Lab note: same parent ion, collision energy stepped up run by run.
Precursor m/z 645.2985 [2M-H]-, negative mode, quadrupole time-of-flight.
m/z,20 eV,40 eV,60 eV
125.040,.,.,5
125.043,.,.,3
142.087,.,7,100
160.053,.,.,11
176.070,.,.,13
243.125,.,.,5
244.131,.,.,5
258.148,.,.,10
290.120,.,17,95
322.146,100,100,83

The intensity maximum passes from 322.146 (C17H21FNO4-) at low energy to 142.087 (C7H12NO2-) at high energy.
List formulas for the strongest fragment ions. 322.146 C17H21FNO4-; 290.120 C16H17FNO3-; 176.070 C10H10NO2-; 160.053 C10H8O2-; 142.087 C7H12NO2-. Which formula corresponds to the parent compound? C17H22FNO4. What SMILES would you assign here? COc1cccc(CCC(=O)N2CCC(CC(=O)O)CC2)c1F.
